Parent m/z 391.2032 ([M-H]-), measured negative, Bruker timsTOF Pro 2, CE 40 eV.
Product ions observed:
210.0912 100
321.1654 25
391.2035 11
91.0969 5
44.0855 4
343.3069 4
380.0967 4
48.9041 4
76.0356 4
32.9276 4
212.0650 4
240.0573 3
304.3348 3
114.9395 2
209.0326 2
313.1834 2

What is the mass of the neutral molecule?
392.2100
Elemental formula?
C24H28N2O3
Unsaturation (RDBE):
12
Structure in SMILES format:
CC(C)C(=O)N1CCC(C(=O)Nc2cccc(-c3ccc4c(c3)CCO4)c2)CC1
